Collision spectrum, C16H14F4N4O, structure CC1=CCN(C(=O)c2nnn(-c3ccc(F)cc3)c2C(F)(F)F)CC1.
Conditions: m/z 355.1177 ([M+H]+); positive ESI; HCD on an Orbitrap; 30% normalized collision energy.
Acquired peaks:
79.0541   12, 81.0697   100, 96.0807   9, 179.0626   4, 184.0369   7, 187.0301   21, 202.0274   23, 203.0351   29, 204.0431   8, 210.0161   39, 211.0478   6, 216.0429   6, 217.0408   4, 219.0365   5, 228.0269   7, 230.0224   67, 231.0540   4, 248.0329   22, 276.0390   56, 287.0551   59
